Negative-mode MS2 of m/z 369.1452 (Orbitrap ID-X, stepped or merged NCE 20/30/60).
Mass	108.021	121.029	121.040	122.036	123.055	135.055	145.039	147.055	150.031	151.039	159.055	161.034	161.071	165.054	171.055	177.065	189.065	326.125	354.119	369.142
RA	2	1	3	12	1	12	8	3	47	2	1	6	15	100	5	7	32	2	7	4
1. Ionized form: [M-H]-
2. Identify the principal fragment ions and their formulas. 189.065 C10H9N2O2-, 165.054 C9H9O3-, 150.031 C8H6O3-
3. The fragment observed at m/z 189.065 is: C10H9N2O2-
4. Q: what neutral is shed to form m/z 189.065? C10H12O3
5. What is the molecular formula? C20H22N2O5
6. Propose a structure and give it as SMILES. COc1ccc(C(=O)CCNc2ccc3c(c2)OC(C)C(=O)N3)cc1OC
